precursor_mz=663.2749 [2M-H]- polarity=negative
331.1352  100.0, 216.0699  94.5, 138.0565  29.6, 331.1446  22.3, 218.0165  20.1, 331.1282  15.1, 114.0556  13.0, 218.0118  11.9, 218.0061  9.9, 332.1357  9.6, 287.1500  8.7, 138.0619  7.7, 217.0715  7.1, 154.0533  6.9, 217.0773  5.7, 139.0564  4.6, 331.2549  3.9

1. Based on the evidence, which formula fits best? C14H24N2O5S
2. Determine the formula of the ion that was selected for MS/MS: C28H47N4O10S2-
3. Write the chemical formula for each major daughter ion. 218.0118 C7H8NO5S-; 216.0699 C9H14NO3S-; 138.0565 C7H8NO2-; 114.0556 C5H8NO2-
4. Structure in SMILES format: CC1CCC(NS(=O)(=O)CC(=O)N2CCCC2C(=O)O)CC1
5. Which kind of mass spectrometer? Bruker timsTOF Pro 2
6. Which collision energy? 40 eV
7. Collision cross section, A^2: 245.8
